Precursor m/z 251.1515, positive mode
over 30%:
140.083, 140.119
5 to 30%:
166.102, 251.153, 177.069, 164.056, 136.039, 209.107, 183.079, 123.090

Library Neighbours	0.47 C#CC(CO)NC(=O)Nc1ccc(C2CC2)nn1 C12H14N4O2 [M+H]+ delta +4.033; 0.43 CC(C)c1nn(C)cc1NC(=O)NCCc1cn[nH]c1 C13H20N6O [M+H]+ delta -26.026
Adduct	[M+H]+
Formula	C12H18N4O2
Smiles	N(C(=O)NCc1noc(C2CC2)n1)C(C)C1CC1
Instrument	Bruker timsTOF Pro 2
Collision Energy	20/40 eV combined
Ccs	154.8
